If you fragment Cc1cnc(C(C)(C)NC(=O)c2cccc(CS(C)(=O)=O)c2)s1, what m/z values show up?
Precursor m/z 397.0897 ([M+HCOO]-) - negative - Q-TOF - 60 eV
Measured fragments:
Mid [5-30%] at m/z 272.1000,147.0654,98.0047 [C7N-].
High [30-100%] at m/z 98.0081 [C4H4NS-],64.0213.
